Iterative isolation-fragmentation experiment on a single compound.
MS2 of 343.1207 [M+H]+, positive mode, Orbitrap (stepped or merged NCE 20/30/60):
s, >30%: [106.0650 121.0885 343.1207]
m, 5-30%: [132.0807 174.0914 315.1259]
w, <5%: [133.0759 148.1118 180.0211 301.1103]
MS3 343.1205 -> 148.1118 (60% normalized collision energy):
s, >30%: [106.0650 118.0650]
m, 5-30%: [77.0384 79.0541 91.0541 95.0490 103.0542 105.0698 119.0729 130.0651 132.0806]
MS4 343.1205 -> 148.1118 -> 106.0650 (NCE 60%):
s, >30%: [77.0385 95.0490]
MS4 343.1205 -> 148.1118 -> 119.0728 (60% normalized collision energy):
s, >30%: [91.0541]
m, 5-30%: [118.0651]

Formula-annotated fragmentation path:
C19H20ClN2O2+ -(C9H6ClNO2)-> C10H14N+ -(C3H6)-> C7H8N+
C19H20ClN2O2+ -(C9H6ClNO2)-> C10H14N+ -(C2H5)-> C8H9N+
1. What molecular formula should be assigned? C19H19ClN2O2
2. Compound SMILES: CCc1ccc(NC2CC(=O)N(c3ccc(Cl)cc3C)C2=O)cc1
